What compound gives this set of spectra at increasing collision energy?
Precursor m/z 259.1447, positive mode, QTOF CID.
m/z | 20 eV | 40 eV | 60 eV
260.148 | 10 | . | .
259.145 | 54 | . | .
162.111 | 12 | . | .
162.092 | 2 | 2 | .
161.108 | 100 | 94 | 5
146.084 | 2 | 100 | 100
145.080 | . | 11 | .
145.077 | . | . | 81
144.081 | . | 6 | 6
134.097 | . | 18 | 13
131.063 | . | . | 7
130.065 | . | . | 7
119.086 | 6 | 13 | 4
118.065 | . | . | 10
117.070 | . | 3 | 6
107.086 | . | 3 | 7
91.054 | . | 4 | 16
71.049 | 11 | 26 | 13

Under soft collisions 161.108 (C10H13N2+) leads; under hard collisions 146.084 (C9H10N2+) leads.
Question: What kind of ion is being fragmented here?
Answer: [M+H]+
Question: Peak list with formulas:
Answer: 161.108 C10H13N2+, 146.084 C9H10N2+, 145.077 C9H9N2+, 119.086 C9H11+, 91.054 C7H7+, 71.049 C4H7O+
Question: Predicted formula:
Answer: C15H18N2O2
Question: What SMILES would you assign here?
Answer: Cc1cc(C)cc(Cc2noc(C3CCCO3)n2)c1
Question: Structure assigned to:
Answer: 3-[(3,5-dimethylphenyl)methyl]-5-(oxolan-2-yl)-1,2,4-oxadiazole
